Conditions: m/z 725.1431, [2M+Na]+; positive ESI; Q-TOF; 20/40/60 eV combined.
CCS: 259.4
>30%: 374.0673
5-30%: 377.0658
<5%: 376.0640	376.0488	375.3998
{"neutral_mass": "351.0775", "formula": "C19H14ClN3O2"}
